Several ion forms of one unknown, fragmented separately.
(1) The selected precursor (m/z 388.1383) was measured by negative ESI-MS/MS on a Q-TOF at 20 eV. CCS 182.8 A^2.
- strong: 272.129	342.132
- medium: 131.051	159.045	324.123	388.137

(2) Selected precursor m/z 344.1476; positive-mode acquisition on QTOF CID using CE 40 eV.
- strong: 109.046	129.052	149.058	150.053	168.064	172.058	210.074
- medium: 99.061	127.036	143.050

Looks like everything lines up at 343.1401 from 388.1383 as [M+HCOO]-; 343.1403 from 344.1476 as [M+H]+ neutral.
Formula	C17H20F3NO3
Fragments	from the [M+H]+ precursor, 210.074 C8H11F3NO2+, 150.053 C6H7F3N+, 149.058 C7H8F3+, 129.052 C4H8F3O+, 109.046 C4H7F2O+
Smiles	O=C(N1CCC(C(O)C(F)(F)F)CC1)C1(O)Cc2ccccc2C1
